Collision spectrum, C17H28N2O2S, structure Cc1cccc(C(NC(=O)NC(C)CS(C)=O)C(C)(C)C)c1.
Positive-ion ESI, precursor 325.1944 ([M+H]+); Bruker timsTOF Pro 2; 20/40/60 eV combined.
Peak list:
mz = [77.0383, 79.0211, 79.0541, 91.0543, 101.0711, 103.0542, 104.0540, 105.0370, 105.0700, 117.0700, 119.0857, 122.0638, 148.0432, 161.1329, 165.0700, 261.1966]
intensity = [43, 46, 37, 58, 73, 35, 81, 90, 561, 36, 328, 999, 260, 212, 79, 60]
label = ["C6H5+", "C2H7OS+", "C6H7+", "C7H7+", "C4H9N2O+", "C8H7+", "C4H10NS+", "C4H9OS+", "C8H9+", "", "", "C4H12NOS+", "C5H10NO2S+", "C12H17+", "", "C16H25N2O+"]
